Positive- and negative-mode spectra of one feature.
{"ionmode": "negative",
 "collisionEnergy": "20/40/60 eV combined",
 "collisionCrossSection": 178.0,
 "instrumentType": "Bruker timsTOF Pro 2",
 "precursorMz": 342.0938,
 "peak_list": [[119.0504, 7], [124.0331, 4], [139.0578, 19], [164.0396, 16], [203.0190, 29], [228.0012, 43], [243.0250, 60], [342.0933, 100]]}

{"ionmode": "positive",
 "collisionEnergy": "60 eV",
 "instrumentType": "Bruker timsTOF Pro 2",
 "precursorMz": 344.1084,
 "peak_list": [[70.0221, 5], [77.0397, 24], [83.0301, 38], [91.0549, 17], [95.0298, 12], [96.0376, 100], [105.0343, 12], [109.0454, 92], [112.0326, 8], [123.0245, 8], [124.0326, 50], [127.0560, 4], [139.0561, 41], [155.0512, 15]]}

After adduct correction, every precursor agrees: 343.1011 from 342.0938 as [M-H]-, 343.1011 from 344.1084 as [M+H]+.
FORMULA: C14H18FN3O4S
FRAGMENTS: from the [M+H]+ precursor, 139.0561 C8H8FO+; 123.0245 C7H4FO+; 109.0454 C7H6F+; 96.0376 C6H5F+; 95.0298 C6H4F+
SMILES: O(C)c1ccc(S(=O)(=O)Nc2nnc(C(C)(C)C)o2)c(C)c1F
NAME: N-(5-tert-butyl-1,3,4-oxadiazol-2-yl)-3-fluoro-4-methoxy-2-methylbenzene-1-sulfonamide
